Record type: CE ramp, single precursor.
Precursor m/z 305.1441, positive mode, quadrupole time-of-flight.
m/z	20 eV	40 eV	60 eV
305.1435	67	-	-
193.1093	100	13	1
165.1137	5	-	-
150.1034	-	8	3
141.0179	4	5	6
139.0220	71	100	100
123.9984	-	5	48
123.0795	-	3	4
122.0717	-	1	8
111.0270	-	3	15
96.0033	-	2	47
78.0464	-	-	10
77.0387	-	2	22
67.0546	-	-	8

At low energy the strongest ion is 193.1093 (C9H13N4O+), but at high energy 139.0220 (C7H7OS+) outgrows it.
Adduct: [M+H]+
Fragments: 193.1093 C9H13N4O+, 139.0220 C7H7OS+, 111.0270 C6H7S+, 96.0033 C5H4S+
Formula: C15H20N4OS
Smiles: CCc1ccc(C(=O)N2CCC(c3nncn3C)CC2)s1
Name: 1-(5-ethylthiophene-2-carbonyl)-4-(4-methyl-4H-1,2,4-triazol-3-yl)piperidine
